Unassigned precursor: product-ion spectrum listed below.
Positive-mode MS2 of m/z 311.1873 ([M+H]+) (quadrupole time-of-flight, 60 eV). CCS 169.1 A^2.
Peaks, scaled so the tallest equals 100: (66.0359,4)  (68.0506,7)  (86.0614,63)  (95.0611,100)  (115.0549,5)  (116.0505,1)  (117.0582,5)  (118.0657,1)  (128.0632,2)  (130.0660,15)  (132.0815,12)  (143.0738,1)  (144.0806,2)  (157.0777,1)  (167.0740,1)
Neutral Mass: 310.1794
Precursor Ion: C18H23N4O+
Fragments: 132.0815 C9H10N+, 130.0660 C9H8N+, 95.0611 C5H7N2+, 86.0614 C4H8NO+, 68.0506 C4H6N+
Diagnostic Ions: 130.0660 = indolylmethyl (quinolinium)
Formula: C18H22N4O
Rdbe: 10
Groups: tertiary amine; benzene ring; indole; morpholine; pyrazole
Smiles: Cc1n[nH]cc1CN1CCOCC1Cc1c[nH]c2ccccc12
